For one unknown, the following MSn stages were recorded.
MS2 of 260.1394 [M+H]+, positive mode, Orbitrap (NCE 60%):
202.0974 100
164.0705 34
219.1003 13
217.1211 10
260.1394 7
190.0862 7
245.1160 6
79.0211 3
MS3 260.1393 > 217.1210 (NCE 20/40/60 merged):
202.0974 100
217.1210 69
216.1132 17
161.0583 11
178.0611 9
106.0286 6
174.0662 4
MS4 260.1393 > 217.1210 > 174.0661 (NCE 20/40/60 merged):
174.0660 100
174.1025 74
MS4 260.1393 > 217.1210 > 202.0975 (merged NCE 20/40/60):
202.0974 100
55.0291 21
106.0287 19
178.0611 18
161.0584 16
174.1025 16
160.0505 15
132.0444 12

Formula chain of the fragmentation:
C14H18N3O2+ -(C2H3O)-> C12H15N3O+ -(C3H7)-> C9H8N3O+
C14H18N3O2+ -(C2H3O)-> C12H15N3O+ -(CH3)-> C11H12N3O+
Proposed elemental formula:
C14H17N3O2
SMILES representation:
COc1cc(OC)cc(-c2nnc3n2CCCC3)c1
